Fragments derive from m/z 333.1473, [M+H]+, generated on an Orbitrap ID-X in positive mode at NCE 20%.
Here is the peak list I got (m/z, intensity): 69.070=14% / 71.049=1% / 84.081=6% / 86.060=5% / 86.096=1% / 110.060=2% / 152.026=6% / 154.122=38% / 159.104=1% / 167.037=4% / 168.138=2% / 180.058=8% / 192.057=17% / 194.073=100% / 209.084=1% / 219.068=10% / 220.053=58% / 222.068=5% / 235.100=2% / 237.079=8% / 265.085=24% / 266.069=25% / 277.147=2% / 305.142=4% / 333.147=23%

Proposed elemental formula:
C17H21ClN4O
Candidate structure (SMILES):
CCCc1c(C(=O)NC2CCCC2)nnn1-c1ccc(Cl)cc1
